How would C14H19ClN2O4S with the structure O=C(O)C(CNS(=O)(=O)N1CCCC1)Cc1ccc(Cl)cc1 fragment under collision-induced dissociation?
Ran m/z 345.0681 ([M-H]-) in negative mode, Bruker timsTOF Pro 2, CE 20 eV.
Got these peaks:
STRONG, over 30%: 273.995 | MEDIUM, 5 to 30%: 107.976; 345.069 | WEAK, up to 5%: 149.040
Ion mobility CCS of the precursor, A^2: 178.4
